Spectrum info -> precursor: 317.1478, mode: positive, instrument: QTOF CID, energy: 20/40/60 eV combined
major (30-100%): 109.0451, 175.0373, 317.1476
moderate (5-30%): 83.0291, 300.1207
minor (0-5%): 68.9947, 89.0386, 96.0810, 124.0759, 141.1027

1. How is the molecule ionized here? [M+H]+
2. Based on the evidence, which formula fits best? C15H19F3N2O2
3. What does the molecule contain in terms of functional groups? amide, tertiary amine, benzene ring, piperidine, trifluoromethyl
4. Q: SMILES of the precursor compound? FC(F)(F)Oc1cccc(CN2CCCC(CC(N)=O)C2)c1
5. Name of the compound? 2-(1-{[3-(trifluoromethoxy)phenyl]methyl}piperidin-3-yl)acetamide
